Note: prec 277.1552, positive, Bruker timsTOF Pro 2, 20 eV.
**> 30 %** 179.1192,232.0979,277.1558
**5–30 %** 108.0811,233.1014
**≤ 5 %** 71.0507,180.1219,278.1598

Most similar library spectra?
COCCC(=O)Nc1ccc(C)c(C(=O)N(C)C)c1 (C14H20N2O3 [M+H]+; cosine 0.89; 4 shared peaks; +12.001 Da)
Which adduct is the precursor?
[M+H]+
Q: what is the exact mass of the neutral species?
276.1474
Determine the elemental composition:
C15H20N2O3
MS2 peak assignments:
232.0979 C13H14NO3+; 179.1192 C10H15N2O+; 108.0811 C7H10N+
What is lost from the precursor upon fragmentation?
C2H7N (dimethylamine or ethylamine) to 232.0979
Structure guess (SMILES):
CCNC(=O)c1ccc(C)c(NC(=O)C2CCCO2)c1
